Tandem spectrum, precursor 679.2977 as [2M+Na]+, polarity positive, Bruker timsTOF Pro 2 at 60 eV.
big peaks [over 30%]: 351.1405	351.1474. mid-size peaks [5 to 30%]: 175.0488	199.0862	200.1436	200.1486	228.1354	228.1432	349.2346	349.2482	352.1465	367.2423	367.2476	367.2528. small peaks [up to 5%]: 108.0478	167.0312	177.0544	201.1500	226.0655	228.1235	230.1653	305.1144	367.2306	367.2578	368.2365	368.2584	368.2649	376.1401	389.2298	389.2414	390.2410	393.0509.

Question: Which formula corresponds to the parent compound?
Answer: C17H20N4O3
Question: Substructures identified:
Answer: amide; pyridine; pyrrolidine
Question: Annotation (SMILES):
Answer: CNC(=O)c1cc(OC2CCN(C(=O)c3cc[nH]c3C)C2)ccn1
Question: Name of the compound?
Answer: N-methyl-4-{[1-(2-methyl-1H-pyrrole-3-carbonyl)pyrrolidin-3-yl]oxy}pyridine-2-carboxamide
